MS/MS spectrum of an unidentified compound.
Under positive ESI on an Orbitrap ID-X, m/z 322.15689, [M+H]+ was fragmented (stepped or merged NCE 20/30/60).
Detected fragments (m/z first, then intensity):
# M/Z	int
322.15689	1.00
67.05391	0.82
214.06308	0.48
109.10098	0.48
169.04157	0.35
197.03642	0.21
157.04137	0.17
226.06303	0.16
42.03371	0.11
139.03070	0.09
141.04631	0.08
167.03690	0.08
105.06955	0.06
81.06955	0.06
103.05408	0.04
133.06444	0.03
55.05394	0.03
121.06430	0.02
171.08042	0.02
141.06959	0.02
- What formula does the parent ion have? C18H25ClNO2+
- Assign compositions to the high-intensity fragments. 214.06308 C10H13ClNO2+, 109.10098 C8H13+, 67.05391 C5H7+
- Which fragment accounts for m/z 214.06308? C10H13ClNO2+
- How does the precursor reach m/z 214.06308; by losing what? C8H12
- Which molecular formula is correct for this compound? C18H24ClNO2
- Give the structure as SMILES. Cc1cc(OCC(=O)NCCC2=CCCCC2)cc(C)c1Cl
